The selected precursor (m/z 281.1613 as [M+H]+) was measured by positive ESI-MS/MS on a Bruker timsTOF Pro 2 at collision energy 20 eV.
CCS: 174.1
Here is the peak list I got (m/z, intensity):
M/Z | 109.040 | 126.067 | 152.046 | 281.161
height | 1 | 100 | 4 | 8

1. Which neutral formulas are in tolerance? C13H20N4O3 (+1.7 ppm), C11H25N2O4P (-4.2 ppm), C12H25ClN2O3 (-4.8 ppm), C13H20F4N2 (-8.0 ppm), C13H23ClF2N2 (+8.0 ppm); 11 CHNOPSFCl formulas within 10 ppm
2. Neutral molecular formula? C13H20N4O3
3. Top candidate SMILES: n1c(NC(=O)NC2CCOC(C)(C)C2)ccnc1OC
